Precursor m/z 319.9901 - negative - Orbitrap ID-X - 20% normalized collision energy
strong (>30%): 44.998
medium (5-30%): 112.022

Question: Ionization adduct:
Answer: [M+HCOO]-
Question: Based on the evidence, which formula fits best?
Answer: C8H10IN3
Question: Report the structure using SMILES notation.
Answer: NC(N)=NCc1cccc(I)c1
Question: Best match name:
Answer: Iobenguane
